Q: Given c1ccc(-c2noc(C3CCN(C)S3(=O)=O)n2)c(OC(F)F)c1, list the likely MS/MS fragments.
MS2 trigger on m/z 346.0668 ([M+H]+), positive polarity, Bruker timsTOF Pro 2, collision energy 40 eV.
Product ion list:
Major (> 30 %): [219.0570]
Moderate (5–30 %): [70.0653 [C4H8N+],90.0340,98.0604,118.0295,120.0449,145.0402,165.0464 [C8H6FN2O+]]
